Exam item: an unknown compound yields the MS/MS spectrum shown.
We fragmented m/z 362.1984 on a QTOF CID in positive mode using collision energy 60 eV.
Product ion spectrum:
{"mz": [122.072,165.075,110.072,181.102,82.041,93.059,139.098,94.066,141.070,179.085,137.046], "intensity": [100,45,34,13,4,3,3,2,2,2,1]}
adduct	[M+H]+
neutral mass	361.1903
precursor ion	C21H24N5O+
fragments	181.102 C14H13+; 122.072 C6H8N3+; 110.072 C5H8N3+; 82.041 C3H4N3+
formula	C21H23N5O
rdbe	13
groups	urea; benzene ring
name	1-({3'-methyl-[1,1'-biphenyl]-3-yl}methyl)-3-({5H,6H,7H-pyrrolo[2,1-c][1,2,4]triazol-3-yl}methyl)urea
smiles	Cc1cccc(-c2cccc(CNC(=O)NCc3nnc4n3CCC4)c2)c1
